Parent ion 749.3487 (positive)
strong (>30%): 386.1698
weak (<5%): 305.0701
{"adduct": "[2M+Na]+", "neutral_mass": "363.1794", "formula": "C18H25N3O5", "instrument": "Bruker timsTOF Pro 2", "collision_energy": "40 eV", "ccs": "271.6"}
